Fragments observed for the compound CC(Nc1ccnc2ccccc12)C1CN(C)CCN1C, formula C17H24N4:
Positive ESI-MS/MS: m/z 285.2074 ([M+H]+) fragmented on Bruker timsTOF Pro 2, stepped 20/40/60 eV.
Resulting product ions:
S, > 30 %: 141.139 [C8H17N2+], 285.208 [C17H25N4+]. M, 5–30 %: 70.065 [C4H8N+], 72.081 [C4H10N+], 82.065 [C5H8N+], 83.072 [C5H9N+], 84.080 [C5H10N+], 96.081 [C6H10N+], 98.095 [C6H12N+], 112.100 [C6H12N2+], 113.107 [C6H13N2+], 130.065 [C9H8N+]. W, ≤ 5 %: 97.076 [C5H9N2+], 110.096 [C7H12N+], 145.076 [C9H9N2+], 173.107 [C11H13N2+].
CCS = 166.1
